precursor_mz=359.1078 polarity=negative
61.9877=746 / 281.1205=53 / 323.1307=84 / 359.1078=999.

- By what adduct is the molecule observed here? [M+Cl]-
- Proposed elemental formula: C18H17FN4O
- Assign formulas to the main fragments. 323.1307 C18H16FN4O-, 281.1205 C16H14FN4-
- Propose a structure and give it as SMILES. C(=O)(Cc1ccc(F)cc1)NCc1cncc(-c2ccnn2C)c1
- Which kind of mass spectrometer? Orbitrap ID-X
- Collision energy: NCE 15%
